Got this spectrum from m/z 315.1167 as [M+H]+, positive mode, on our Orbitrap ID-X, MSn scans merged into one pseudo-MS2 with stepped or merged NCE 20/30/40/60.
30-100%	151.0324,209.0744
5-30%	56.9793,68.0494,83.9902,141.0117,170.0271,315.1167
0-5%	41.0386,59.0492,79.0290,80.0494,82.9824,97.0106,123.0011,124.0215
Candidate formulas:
C11H24Cl2N4S (-1.4 ppm), C17H18N2O2S (+1.7 ppm), C14H16F6O (-3.5 ppm), C16H23ClO2S (-4.2 ppm); 25 CHNOPSFCl formulas within 5 ppm
What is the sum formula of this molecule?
C17H18N2O2S
Best-matching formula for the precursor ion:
C17H19N2O2S+
Top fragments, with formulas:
209.0744 C10H13N2OS+; 151.0324 C7H7N2S+; 141.0117 C5H5N2OS+; 123.0011 C5H3N2S+; 83.9902 C3H2NS+; 68.0494 C4H6N+; 59.0492 C3H7O+
Translate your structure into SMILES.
CC1COc2ccccc2CN1C(=O)c1csc(C2CC2)n1
